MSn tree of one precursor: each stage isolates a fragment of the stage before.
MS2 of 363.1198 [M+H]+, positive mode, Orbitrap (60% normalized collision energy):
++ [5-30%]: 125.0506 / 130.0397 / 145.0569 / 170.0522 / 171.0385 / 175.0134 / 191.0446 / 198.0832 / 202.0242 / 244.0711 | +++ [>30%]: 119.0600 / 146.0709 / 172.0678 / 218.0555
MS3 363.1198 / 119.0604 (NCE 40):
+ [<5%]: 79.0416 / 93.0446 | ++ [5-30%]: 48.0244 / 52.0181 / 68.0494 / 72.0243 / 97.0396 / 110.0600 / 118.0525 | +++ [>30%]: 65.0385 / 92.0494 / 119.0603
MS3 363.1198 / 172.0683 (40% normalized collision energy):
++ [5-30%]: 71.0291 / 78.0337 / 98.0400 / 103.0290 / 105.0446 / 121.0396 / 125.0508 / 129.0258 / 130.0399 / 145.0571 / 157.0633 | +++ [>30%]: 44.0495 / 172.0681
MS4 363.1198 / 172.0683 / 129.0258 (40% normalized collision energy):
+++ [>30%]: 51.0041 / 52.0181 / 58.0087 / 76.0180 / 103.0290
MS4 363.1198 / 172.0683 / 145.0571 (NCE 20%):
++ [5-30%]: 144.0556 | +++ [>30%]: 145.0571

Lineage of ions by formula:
C16H17F2N6S+, minus C9H10F2N4S gives C7H7N2+
C16H17F2N6S+, minus C9H9N3S gives C7H8F2N3+, minus C2H5N gives C5H3F2N2+
C16H17F2N6S+, minus C9H9N3S gives C7H8F2N3+, minus CHN gives C6H7F2N2+
FORMULA: C16H16F2N6S
SMILES: CSc1nc(C(F)F)cc(N2CCN(c3ccc(C#N)nc3)CC2)n1
NAME: 5-{4-[6-(difluoromethyl)-2-(methylsulfanyl)pyrimidin-4-yl]piperazin-1-yl}pyridine-2-carbonitrile
